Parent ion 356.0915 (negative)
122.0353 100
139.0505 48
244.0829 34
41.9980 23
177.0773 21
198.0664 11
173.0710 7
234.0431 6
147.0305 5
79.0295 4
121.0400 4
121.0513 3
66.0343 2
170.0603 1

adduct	[M-H]-
formula	C17H16ClN5O2
precursor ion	C17H15ClN5O2-
smiles	Cc1cc(NC(=O)c2ccccc2Cl)n(-c2nc(=O)c(C)c(C)[nH]2)n1
instrument	Orbitrap ID-X
collision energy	NCE 60%
